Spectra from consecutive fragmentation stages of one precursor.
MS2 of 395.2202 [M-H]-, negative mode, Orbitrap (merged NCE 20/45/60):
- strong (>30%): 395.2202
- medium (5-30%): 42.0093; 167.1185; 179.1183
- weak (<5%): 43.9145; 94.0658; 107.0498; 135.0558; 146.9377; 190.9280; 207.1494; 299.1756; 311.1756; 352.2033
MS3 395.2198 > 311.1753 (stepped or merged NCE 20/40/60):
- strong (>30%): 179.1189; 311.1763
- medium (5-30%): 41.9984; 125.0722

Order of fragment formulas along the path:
C21H27N6O2- -(C2H4N4)-> C19H23N2O2-
formula: C21H28N6O2
smiles: C1CC(C(=O)NC2CCN(C(=O)CCc3ccccc3)CC2)CCc2nnnn21
